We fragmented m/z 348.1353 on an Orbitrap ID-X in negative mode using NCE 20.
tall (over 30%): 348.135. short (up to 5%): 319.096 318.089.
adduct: [M-H]-
formula: C20H19N3O3
groups: amide; benzene ring
smiles: CCOc1ccc(C(=O)Nc2ccc(Oc3ccc(C)nn3)cc2)cc1
